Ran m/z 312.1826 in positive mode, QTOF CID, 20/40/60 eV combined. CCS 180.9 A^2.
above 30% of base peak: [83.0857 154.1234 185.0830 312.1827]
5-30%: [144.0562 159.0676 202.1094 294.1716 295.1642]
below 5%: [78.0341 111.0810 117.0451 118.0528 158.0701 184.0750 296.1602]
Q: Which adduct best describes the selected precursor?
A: [M+H]+
Q: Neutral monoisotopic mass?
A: 311.1746
Q: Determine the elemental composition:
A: C17H21N5O
Q: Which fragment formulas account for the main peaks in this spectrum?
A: 185.0830 C10H9N4+, 154.1234 C9H16NO+, 83.0857 C6H11+
Q: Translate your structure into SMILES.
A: N#Cc1c(NCCNC(=O)C2CCCCC2)nc2ccccn12
